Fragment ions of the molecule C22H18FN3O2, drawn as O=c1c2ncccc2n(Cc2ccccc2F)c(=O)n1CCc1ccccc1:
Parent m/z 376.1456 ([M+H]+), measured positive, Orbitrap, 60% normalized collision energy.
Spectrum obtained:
<peaks>
109.0443 | 100 "C7H6F+"
105.0694 | 100 "C8H9+"
103.0538 | 8 "C8H7+"
95.0487 | 4
79.0538 | 11 "C6H7+"
</peaks>
